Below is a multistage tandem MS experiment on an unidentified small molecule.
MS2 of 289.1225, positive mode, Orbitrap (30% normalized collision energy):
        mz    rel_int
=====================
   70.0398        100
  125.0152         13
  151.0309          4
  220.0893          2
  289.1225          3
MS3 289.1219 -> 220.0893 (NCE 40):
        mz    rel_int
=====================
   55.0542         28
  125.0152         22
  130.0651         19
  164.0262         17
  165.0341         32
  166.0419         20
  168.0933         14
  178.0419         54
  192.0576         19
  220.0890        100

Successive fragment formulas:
C15H18ClN4+ -(C2H3N3)-> C13H15ClN+
adduct: [M+H]+
formula: C15H17ClN4
smiles: CCCCC(C#N)(Cn1cncn1)c1ccc(Cl)cc1
name: Myclobutanil
